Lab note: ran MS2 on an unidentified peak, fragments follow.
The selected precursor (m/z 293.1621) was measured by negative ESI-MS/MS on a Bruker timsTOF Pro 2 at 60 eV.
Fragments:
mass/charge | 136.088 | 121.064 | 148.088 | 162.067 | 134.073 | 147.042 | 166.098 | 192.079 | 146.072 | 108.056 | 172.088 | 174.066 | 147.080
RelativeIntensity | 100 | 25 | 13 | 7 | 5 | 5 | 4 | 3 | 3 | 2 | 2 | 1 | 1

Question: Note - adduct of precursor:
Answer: [M-H]-
Question: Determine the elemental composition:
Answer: C14H22N4O3
Question: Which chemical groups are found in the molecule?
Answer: amide, secondary amine, morpholine, pyrazole
Question: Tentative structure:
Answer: O=C(CC1COCCN1)Nc1cc(C2CCOCC2)[nH]n1
